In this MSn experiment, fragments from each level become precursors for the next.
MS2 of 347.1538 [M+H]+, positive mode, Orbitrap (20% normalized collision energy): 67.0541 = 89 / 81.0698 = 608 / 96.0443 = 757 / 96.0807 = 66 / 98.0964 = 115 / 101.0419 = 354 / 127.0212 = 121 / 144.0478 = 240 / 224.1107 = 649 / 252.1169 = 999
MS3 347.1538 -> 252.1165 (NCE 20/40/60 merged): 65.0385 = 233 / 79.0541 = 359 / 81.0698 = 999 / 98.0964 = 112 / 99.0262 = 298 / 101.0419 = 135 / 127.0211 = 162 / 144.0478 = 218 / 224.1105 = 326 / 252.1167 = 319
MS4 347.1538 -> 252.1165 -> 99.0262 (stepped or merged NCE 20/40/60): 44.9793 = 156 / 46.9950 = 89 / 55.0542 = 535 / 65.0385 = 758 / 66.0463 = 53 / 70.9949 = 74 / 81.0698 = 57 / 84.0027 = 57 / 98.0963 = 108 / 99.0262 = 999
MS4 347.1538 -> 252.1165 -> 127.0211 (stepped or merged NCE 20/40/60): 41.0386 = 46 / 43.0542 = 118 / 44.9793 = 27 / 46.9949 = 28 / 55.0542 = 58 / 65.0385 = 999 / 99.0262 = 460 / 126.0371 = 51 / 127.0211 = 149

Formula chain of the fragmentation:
C17H23N4O2S+ -(C5H5NO)-> C12H18N3OS+
{"formula": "C17H22N4O2S", "smiles": "CCCc1nnsc1C(=O)NC1CCC(Oc2ccccn2)CC1"}
